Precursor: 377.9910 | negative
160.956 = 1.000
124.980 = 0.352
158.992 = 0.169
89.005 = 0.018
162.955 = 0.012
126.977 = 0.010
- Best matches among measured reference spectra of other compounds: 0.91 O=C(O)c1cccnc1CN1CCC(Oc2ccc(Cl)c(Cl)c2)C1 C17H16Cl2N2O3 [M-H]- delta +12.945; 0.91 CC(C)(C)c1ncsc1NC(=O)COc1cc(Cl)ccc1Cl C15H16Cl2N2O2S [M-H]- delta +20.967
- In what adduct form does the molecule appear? [M-H]-
- Candidate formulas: C13H15Cl2N3O2S2 (0.0 ppm), C7H15ClF4N3O2PS2 (+3.9 ppm), C13H5F4NO8 (+8.3 ppm); 159 CHNOPSFCl formulas within 10 ppm
- Molecular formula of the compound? C13H15Cl2N3O2S2
- Formula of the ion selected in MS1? C13H14Cl2N3O2S2-
- Fragment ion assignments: 160.956 C6H3Cl2O-, 124.980 C6H2ClO-
- Unsaturation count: 7
- Elucidated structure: CCNc1nnc(SCC(O)COc2ccc(Cl)cc2Cl)s1
- Instrument: Bruker timsTOF Pro 2
- Collision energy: 60 eV
- CCS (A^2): 180.6
